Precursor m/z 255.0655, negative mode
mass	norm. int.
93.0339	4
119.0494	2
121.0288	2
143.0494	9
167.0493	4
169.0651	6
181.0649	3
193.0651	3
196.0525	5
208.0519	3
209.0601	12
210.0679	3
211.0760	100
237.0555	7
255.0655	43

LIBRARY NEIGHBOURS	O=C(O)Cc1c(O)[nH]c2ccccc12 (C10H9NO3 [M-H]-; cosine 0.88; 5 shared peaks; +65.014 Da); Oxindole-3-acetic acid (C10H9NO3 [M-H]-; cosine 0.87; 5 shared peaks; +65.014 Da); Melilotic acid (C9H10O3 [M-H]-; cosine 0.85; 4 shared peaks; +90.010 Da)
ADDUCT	[M-H]-
NEUTRAL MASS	256.0736
CANDIDATE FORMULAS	C7H16N2O6S (-0.5 ppm), C10H12F4O3 (+2.0 ppm), C10H21ClOS2 (+2.1 ppm), C15H12O4 (-3.1 ppm), C8H17FN2O2S2 (+4.8 ppm); 15 CHNOPSFCl formulas within 5 ppm
FORMULA	C15H12O4
FRAGMENTS	237.0555 C15H9O3-; 211.0760 C14H11O2-; 209.0601 C14H9O2-; 196.0525 C13H8O2-; 93.0339 C6H5O-
NEUTRAL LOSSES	H2O (water) to 237.0555; CO2 (carbon dioxide) to 211.0760; CH2O2 (formic acid (or H2O + CO)) to 209.0601
SMILES	O=C1OC(c2ccc(O)cc2)Cc2cccc(O)c21
NAME	Hydrangenol
MAIN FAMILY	Hydrangeaceae
INSTRUMENT	Orbitrap ID-X
COLLISION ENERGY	stepped or merged NCE 20/30/60
